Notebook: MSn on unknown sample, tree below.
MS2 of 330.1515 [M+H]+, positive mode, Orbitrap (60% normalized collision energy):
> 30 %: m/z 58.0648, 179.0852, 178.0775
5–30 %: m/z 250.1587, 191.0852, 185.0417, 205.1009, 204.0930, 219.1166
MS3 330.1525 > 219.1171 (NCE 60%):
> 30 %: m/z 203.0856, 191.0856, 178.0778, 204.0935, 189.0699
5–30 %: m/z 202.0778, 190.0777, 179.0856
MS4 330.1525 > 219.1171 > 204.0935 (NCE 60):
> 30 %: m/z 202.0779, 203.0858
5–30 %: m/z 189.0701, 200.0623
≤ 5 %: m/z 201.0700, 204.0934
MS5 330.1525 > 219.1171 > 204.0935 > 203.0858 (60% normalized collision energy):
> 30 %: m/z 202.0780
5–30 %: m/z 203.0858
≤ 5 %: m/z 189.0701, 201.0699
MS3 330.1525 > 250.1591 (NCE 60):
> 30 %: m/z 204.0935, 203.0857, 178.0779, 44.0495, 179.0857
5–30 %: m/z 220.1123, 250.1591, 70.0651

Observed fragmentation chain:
C19H24NO2S+ -(C2H9NO2S)-> C17H15+ -(CH3)-> C16H12+ -(H)-> C16H11+
C19H24NO2S+ -(CH4O2S)-> C18H20N+
Top-ranked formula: C19H23NO2S. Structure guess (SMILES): CN(C)CCCC1c2ccccc2-c2ccccc2CS1(=O)=O.
